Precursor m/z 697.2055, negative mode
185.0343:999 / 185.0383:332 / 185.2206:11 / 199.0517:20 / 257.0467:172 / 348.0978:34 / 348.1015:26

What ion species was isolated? [2M-H]-. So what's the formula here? C19H15N3O4. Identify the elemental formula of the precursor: C38H29N6O8-. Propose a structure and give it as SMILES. O=c1c2oc3ccccc3c2ncn1CC(=O)NOCc1ccccc1. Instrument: Bruker timsTOF Pro 2. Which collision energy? 60 eV. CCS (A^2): 257.2.
